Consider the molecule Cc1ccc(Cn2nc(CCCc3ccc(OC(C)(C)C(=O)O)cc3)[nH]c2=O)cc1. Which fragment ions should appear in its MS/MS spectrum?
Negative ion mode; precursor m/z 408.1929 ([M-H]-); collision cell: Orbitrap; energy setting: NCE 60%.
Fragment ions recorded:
high (above 30% of base peak) | 97.028 119.050
mid (5-30%) | 112.015 85.029 322.155
low (below 5%) | 41.998 218.093
